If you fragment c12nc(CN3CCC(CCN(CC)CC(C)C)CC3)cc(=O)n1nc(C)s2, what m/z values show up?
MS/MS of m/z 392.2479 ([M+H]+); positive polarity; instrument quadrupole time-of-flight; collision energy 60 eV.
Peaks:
BEGIN PEAKS
- 291.1284 / 100 "C14H19N4OS+"
- 180.0232 / 31 "C7H6N3OS+"
- 152.0283 / 19 "C6H6N3S+"
- 138.9969 / 18
- 111.1046 / 43 "C7H13N+"
- 110.0969 / 21 "C7H12N+"
- 96.0812 / 29 "C6H10N+"
- 82.0657 / 72 "C5H8N+"
END PEAKS
CCS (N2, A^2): 194.5
